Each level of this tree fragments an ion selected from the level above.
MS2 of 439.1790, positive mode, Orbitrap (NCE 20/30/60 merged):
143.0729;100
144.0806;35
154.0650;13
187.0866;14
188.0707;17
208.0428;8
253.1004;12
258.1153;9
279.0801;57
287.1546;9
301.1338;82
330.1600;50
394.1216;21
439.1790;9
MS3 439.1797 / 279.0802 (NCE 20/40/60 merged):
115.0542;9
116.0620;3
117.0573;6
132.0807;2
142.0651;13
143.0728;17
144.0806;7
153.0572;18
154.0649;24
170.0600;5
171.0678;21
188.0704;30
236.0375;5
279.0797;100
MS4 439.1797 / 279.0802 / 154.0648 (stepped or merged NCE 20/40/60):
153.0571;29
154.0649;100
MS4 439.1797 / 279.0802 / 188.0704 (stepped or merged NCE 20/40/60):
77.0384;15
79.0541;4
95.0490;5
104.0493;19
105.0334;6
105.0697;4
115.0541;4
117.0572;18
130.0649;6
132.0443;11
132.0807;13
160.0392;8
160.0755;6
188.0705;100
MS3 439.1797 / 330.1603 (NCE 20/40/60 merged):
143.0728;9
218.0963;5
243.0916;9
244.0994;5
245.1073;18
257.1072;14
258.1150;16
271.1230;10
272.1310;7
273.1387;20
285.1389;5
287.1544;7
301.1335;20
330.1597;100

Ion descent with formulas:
C23H27N4O3S+, minus C2H7NO2S gives C21H20N3O+
Ionized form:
[M+H]+
Which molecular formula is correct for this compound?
C23H26N4O3S
Proposed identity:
5-(DIMETHYLSULFAMOYL)-1-ETHYL-N-[2-(1H-INDOL-3-YL)ETHYL]-1H-INDOLE-2-CARBOXAMIDE
Resolved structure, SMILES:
CCn1c(C(=O)NCCc2c[nH]c3ccccc23)cc2cc(S(=O)(=O)N(C)C)ccc21
